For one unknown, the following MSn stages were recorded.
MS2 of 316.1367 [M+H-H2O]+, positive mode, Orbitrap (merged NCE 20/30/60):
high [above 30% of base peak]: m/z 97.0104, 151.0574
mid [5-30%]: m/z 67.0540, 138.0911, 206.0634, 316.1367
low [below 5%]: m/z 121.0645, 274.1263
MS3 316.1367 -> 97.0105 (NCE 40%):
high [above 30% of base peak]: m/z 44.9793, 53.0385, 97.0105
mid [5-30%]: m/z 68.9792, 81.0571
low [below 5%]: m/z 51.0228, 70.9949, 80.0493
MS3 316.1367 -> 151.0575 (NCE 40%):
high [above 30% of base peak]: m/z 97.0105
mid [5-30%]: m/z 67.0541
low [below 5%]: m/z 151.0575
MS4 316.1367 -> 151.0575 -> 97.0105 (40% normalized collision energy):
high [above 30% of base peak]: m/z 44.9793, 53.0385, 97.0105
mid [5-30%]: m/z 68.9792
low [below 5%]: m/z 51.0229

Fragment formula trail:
C18H22NO2S+ -(C13H17NO2)-> C5H5S+
C18H22NO2S+ -(C9H11NO2)-> C9H11S+ -(C4H6)-> C5H5S+
FORMULA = C18H23NO3S
SMILES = c1(C)cc(C(O)CNC(=O)C2(c3cccs3)CCCC2)c(C)o1
NAME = N-(2-(2,5-dimethylfuran-3-yl)-2-hydroxyethyl)-1-(thiophen-2-yl)cyclopentane-1-carboxamide
